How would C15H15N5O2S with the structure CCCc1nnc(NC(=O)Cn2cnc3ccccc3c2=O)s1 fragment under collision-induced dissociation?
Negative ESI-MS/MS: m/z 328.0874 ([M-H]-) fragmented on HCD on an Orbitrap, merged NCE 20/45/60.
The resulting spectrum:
Product m/z;Int.
57.9751;0.048
72.9860;0.043
142.0437;0.180
145.0400;0.477
159.0556;0.039
185.0348;0.142
227.0565;0.696
328.0863;1.000
